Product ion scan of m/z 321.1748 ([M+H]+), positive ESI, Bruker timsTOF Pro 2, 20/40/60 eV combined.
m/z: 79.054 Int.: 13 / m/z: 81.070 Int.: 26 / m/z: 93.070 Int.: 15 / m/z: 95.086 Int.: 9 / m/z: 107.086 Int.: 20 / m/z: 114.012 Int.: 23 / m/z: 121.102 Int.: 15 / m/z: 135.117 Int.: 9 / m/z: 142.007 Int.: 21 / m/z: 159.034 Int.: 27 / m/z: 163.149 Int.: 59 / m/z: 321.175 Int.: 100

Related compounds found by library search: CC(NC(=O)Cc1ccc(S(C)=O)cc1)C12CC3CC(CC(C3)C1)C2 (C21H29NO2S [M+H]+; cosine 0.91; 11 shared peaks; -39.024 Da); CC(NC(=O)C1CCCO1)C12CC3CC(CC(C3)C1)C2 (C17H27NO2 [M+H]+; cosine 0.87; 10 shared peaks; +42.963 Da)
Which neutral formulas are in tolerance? C16H24N4OS (+1.4 ppm), C13H22F2N4O3 (+4.8 ppm), C18H25ClN2O (+6.2 ppm); 27 CHNOPSFCl formulas within 10 ppm
Which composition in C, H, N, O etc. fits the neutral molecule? C16H24N4OS
Can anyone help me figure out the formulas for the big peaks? 163.149 C12H19+, 159.034 C4H7N4OS+, 142.007 C4H4N3OS+, 121.102 C9H13+, 114.012 C3H4N3S+, 107.086 C8H11+, 93.070 C7H9+, 81.070 C6H9+
Present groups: amide; thioether
Structure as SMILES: CC(NC(=O)CSc1nnc[nH]1)C12CC3CC(CC(C3)C1)C2
